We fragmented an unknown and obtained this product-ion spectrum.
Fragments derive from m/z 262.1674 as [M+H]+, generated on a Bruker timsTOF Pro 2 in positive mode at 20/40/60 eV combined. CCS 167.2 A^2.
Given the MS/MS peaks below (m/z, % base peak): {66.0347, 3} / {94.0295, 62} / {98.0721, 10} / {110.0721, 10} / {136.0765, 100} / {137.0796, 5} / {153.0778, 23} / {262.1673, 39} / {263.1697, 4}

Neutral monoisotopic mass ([M+H]+): 262.1674 - 1.0073 = 261.1601 Da
Candidates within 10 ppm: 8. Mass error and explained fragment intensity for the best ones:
C10H20FN5O2 +0.1 ppm, 96%
C11H24N3O2P -1.9 ppm, 22%
C13H19N5O +4.5 ppm, 96%
Tie-break: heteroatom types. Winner C13H19N5O (+4.5 ppm, RDBE 7); runner-up C10H20FN5O2 needs more element kinds.
Product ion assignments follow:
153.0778 C6H9N4O+, loss of C7H11N
136.0765 C8H10NO+, loss of C5H10N4
110.0721 C5H8N3+, loss of C8H12N2O
98.0721 C4H8N3+, loss of C9H12N2O
94.0295 C5H4NO+, loss of C8H16N4
66.0347 C4H4N+, loss of C9H16N4O
Matched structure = N-[(4,5-dimethyl-4H-1,2,4-triazol-3-yl)methyl]-1-(propan-2-yl)-1H-pyrrole-2-carboxamide, C13H19N5O, Cc1nnc(CNC(=O)c2cccn2C(C)C)n1C
